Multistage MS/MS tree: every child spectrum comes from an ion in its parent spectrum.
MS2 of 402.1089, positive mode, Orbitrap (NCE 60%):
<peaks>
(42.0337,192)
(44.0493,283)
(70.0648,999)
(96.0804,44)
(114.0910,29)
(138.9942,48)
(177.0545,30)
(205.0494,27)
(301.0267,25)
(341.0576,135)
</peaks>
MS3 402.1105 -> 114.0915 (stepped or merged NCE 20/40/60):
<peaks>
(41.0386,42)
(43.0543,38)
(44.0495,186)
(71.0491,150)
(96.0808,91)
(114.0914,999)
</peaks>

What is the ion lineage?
C21H21ClNO5+ -(C15H9ClO4)-> C6H12NO+
Question: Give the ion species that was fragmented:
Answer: [M+H]+
Question: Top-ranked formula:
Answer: C21H20ClNO5
Question: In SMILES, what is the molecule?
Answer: N1(C)CCC(c2c(O)cc(O)c3c(=O)cc(-c4ccccc4Cl)oc23)C(O)C1
Question: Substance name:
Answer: Flavopiridol
